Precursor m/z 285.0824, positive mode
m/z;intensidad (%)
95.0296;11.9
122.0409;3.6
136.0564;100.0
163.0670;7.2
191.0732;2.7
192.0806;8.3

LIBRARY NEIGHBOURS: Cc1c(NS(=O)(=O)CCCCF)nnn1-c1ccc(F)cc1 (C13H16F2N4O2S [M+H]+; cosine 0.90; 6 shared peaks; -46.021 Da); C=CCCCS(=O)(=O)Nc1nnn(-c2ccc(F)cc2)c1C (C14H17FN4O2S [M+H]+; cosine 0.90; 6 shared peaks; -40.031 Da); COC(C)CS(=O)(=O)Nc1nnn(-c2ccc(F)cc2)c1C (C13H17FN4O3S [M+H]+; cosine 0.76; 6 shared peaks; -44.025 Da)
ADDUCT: [M+H]+
FORMULA: C11H13FN4O2S
PRECURSOR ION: C11H14FN4O2S+
FRAGMENTS: 95.0296 C6H4F+
RDBE: 7
SMILES: CCS(=O)(=O)Nc1nnn(-c2ccc(F)cc2)c1C
INSTRUMENT: Bruker timsTOF Pro 2
COLLISION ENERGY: 40 eV
CCS: 161.7
